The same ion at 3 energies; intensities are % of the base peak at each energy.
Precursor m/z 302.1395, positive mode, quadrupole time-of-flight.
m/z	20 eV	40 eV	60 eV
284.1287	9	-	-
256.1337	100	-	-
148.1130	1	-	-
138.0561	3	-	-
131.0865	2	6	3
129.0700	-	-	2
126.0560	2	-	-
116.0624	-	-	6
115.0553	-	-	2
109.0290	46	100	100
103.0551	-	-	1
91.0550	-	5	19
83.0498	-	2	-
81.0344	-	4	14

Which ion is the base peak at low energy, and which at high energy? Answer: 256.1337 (C16H18NO2+) and 109.0290 (C6H5O2+), respectively.
Adduct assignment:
[M+H]+
Formula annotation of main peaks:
256.1337 C16H18NO2+; 109.0290 C6H5O2+; 91.0550 C7H7+; 81.0344 C5H5O+
Composition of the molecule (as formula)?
C17H19NO4
Can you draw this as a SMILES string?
OC(=O)C(CC)(CNC(=O)c1coc(C)c1)c1ccccc1
